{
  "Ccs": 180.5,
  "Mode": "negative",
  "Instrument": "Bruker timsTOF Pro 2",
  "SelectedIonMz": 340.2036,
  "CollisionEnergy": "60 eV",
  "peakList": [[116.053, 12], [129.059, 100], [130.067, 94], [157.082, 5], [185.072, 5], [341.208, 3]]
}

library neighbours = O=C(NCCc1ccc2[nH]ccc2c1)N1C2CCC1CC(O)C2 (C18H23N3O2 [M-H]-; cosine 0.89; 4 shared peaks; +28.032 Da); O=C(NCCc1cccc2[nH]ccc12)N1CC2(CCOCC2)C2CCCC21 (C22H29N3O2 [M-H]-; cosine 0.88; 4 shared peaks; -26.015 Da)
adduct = [M-H]-
formula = C20H27N3O2
fragments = 185.072 C11H9N2O-; 130.067 C9H8N-; 129.059 C9H7N-
smiles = N1(C(=O)NCCc2ccc3[nH]ccc3c2)CCCC2(CCOCC2)C1
